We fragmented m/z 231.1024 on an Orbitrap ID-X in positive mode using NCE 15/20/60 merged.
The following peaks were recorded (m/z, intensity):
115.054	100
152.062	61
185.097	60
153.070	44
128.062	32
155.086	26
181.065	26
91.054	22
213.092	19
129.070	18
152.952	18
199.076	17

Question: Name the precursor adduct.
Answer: [M+H]+
Question: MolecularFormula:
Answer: C14H14O3
Question: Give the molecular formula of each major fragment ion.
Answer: 185.097 C13H13O+, 153.070 C12H9+, 152.062 C12H8+, 128.062 C10H8+, 115.054 C9H7+
Question: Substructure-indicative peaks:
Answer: 91.054 = benzyl/tropylium
Question: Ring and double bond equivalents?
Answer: 8
Question: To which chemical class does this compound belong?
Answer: Kavalactones
Question: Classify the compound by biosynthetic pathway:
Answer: Shikimates and Phenylpropanoids; Styrylpyrones; Kavalactones and derivatives
Question: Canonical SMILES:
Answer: COC1=CC(=O)OC(C=Cc2ccccc2)C1
Question: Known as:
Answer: Kawain
Question: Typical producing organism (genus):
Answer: Piper
